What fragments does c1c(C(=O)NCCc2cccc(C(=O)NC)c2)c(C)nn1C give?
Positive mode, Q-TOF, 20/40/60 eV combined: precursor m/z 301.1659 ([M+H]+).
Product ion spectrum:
Product m/z,I,assignment
123.056,1.00,C6H7N2O+
270.125,0.33,C15H16N3O2+
97.077,0.22,C5H9N2+
131.050,0.21,C9H7O+
103.055,0.20,C8H7+
77.039,0.08,C6H5+
162.092,0.04,C10H12NO+
301.167,0.04,C16H21N4O2+
283.156,0.02,C16H19N4O+
105.071,0.02,C8H9+
